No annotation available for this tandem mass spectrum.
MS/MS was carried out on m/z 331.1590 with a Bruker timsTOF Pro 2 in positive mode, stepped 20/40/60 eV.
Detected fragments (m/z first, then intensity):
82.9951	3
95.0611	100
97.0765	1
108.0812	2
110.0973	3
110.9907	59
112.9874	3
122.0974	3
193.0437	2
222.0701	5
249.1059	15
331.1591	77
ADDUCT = [M+H]+
NEUTRAL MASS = 330.1514
PRECURSOR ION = C17H23N4OS+
FRAGMENTS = 249.1059 C13H17N2OS+; 222.0701 C10H12N3OS+; 122.0974 C8H12N+; 110.9907 C5H3OS+; 95.0611 C5H7N2+
FORMULA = C17H22N4OS
RDBE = 9
GROUPS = amide, secondary amine, piperidine, thiophene, imidazole
SMILES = Cn1ccnc1CN(C(=O)c1cccs1)C1CC12CCNCC2
